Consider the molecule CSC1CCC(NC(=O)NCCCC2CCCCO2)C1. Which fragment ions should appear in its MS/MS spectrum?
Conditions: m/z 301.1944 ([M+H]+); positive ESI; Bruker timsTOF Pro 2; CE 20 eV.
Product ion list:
• 132.0844 → 100 C6H14NS+
• 170.1179 → 80 C9H16NO2+
• 144.1386 → 49 C8H18NO+
• 301.1946 → 46 C15H29N2O2S+
• 127.1123 → 40 C8H15O+
• 115.0580 → 12 C6H11S+
• 152.1074 → 9 C9H14NO+
• 109.1018 → 6 C8H13+
• 134.0809 → 6
